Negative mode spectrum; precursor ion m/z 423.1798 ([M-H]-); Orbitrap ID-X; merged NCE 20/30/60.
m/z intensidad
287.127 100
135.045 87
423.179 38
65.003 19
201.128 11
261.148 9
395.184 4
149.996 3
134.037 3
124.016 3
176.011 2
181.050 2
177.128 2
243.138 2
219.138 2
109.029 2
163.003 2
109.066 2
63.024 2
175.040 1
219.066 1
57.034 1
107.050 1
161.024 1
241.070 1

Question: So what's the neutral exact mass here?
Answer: 424.1886
Question: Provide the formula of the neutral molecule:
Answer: C25H28O6
Question: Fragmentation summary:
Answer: 395.184 C24H27O5-, 287.127 C17H19O4-, 261.148 C16H21O3-, 201.128 C14H17O-, 135.045 C8H7O2-
Question: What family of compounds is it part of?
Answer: Phenylpropanoids and polyketides > Flavonoids > Flavans
Question: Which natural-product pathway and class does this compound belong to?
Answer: Shikimates and Phenylpropanoids; Flavonoids; Flavanones
Question: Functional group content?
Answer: ketone; phenol; benzene ring; prenyl
Question: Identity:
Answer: Nymphaeol a
Question: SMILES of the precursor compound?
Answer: CC(C)=CCCC(C)=CCc1c(O)cc2c(c1O)C(=O)CC(c1ccc(O)c(O)c1)O2
Question: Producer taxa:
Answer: Paulownia tomentosa, Schizolaena hystrix, Macaranga alnifolia and others
